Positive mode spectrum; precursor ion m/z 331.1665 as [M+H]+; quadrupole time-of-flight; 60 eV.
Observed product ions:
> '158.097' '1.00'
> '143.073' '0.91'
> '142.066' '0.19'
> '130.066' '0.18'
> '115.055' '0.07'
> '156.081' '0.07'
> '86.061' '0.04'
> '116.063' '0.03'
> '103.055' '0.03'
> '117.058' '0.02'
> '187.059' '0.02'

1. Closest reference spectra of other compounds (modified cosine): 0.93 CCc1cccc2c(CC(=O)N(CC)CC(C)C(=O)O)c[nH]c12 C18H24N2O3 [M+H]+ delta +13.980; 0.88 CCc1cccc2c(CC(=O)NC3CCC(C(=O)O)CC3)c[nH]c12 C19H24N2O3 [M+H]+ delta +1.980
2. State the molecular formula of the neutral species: C18H22N2O4
3. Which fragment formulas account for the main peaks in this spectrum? 158.097 C11H12N+, 156.081 C11H10N+, 143.073 C10H9N+, 142.066 C10H8N+, 130.066 C9H8N+, 115.055 C9H7+, 86.061 C4H8NO+
4. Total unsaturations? 9
5. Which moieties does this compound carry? carboxylic acid; amide; benzene ring; indole; morpholine
6. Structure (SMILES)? CCc1cccc2c(CC(=O)N3CCOC(CC(=O)O)C3)c[nH]c12
